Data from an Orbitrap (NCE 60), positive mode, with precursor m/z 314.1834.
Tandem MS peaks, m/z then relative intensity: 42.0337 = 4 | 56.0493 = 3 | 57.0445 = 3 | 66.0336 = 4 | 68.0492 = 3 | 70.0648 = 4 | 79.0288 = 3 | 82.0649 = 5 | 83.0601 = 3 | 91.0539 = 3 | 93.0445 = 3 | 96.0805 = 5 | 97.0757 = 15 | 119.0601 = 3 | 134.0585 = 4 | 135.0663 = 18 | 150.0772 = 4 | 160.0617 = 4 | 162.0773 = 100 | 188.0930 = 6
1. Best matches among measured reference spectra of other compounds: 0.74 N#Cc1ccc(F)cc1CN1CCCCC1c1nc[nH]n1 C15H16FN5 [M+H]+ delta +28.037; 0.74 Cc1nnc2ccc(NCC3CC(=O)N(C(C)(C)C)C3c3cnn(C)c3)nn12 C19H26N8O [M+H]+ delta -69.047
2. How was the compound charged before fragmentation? [M+H]+
3. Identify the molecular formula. C14H19N9
4. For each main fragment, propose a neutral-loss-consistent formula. 188.0930 C9H10N5+, 162.0773 C7H8N5+, 135.0663 C6H7N4+, 134.0585 C6H6N4+, 97.0757 C5H9N2+, 96.0805 C6H10N+, 82.0649 C5H8N+, 66.0336 C4H4N+
5. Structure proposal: Cc1nnc2ccc(N3CC(N(C)CCn4ccnn4)C3)nn12
6. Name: N-methyl-1-{3-methyl-[1,2,4]triazolo[4,3-b]pyridazin-6-yl}-N-[2-(1H-1,2,3-triazol-1-yl)ethyl]azetidin-3-amine
